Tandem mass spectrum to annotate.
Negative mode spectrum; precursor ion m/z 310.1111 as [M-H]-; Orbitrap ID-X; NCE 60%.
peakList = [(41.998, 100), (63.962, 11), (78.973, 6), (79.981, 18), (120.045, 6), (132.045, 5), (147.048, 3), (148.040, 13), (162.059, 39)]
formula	C15H21NO4S
smiles	COc1ccc(C(=O)NS(=O)(=O)C2CCCCC2)c(C)c1
